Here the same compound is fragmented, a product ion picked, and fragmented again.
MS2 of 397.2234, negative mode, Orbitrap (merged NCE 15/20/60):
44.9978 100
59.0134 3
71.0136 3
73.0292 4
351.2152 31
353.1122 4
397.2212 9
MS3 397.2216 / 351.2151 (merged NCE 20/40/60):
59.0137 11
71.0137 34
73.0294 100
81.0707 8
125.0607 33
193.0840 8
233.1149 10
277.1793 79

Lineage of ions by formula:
C21H33O7-, minus CH2O2 gives C20H31O5-
Adduct	[M+HCOO]-
Formula	C20H32O5
Name	Sterebin B
Smiles	CC(=O)C=CC1C(C)(O)C(O)C(OC(C)=O)C2C(C)(C)CCCC21C
